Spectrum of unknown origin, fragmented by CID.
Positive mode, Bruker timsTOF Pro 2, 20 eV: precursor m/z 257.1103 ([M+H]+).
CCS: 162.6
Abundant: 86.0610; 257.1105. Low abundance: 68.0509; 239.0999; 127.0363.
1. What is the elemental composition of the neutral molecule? C12H14F2N2O2
2. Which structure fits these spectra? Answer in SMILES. Fc1cc(F)cc(CNC(=O)C2CC(O)CN2)c1
